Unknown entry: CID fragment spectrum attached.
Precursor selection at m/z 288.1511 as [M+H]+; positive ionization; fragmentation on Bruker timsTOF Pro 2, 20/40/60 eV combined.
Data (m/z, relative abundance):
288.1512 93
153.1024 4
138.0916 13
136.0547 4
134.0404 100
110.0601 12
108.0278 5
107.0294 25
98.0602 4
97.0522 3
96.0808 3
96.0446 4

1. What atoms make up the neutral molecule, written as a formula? C16H18FN3O
2. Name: 2-{[(4aR,7aS)-6-methyl-5-oxo-octahydro-1H-pyrrolo[3,4-b]pyridin-1-yl]methyl}-5-fluorobenzonitrile
3. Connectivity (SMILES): N#Cc1cc(F)ccc1CN1CCCC2C(=O)N(C)CC21
